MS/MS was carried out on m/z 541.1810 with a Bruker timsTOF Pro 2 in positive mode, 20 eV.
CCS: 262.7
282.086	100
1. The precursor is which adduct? [2M+Na]+
2. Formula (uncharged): C13H13N3O3
3. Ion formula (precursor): C26H26N6NaO6+
